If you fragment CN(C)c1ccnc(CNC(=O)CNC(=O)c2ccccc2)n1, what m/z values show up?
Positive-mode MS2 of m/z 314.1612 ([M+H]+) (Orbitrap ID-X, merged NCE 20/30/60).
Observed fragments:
314.1613	62	C16H20N5O2+
296.1508	12	C16H18N5O+
193.1086	3	C9H13N4O+
175.0980	2	C9H11N4+
163.0979	5	C8H11N4+
162.0550	3	C9H8NO2+
153.1134	100	C7H13N4+
136.0870	10	C7H10N3+
134.0600	4	C8H8NO+
124.0870	13	C6H10N3+
105.0335	62	C7H5O+
95.0491	8
70.0651	2
44.0495	2	C2H6N+
